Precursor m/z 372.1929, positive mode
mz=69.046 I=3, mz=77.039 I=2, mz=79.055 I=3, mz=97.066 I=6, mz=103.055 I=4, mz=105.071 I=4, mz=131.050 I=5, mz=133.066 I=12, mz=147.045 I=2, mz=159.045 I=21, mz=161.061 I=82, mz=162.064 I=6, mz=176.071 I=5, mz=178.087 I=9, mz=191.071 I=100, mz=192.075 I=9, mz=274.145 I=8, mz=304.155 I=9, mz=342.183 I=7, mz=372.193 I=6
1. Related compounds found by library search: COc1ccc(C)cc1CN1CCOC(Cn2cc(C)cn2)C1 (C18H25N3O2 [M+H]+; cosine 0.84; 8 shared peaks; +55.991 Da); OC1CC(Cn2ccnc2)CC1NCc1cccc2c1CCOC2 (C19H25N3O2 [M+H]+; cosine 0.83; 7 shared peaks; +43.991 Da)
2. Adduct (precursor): [M+H]+
3. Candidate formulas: C20H25N3O4 (+3.0 ppm), C10H23F6N7O (-3.2 ppm), C15H26ClN7O2 (+5.3 ppm), C14H34N3O2PS2 (+7.1 ppm), C20H28ClF2NO (+7.7 ppm); 58 CHNOPSFCl formulas within 10 ppm
4. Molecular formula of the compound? C20H25N3O4
5. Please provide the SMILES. COC1(c2cccc(C(=O)NC3CC(Cn4ccnc4)CC3O)c2)COC1
6. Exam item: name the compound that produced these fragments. rac-N-[(1R,2R)-2-hydroxy-4-[(1H-imidazol-1-yl)methyl]cyclopentyl]-3-(3-methoxyoxetan-3-yl)benzamide
7. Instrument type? Bruker timsTOF Pro 2
8. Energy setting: 40 eV
9. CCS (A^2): 196.5
